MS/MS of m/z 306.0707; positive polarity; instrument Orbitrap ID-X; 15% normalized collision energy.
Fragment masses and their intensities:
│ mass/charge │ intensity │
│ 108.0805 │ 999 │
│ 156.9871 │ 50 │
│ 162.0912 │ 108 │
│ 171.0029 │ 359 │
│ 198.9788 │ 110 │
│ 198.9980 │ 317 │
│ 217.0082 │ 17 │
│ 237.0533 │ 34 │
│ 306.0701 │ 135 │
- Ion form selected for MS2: [M+H]+
- What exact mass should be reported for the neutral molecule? 305.0641
- Formula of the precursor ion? C16H17ClNOS+
- Major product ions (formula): 198.9980 C9H8ClOS+; 171.0029 C8H8ClS+; 162.0912 C10H12NO+; 156.9871 C7H6ClS+; 108.0805 C7H10N+
- How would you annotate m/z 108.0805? C7H10N+
- what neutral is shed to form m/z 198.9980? C7H9N
- So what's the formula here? C16H16ClNOS
- RDB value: 9
- Functional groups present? amide; thioether; benzene ring; aryl chloride
- Proposed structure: Cc1ccc(NC(=O)CCSc2ccc(Cl)cc2)cc1
- Proper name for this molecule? 3-[(4-chlorophenyl)sulfanyl]-N-(4-methylphenyl)propanamide
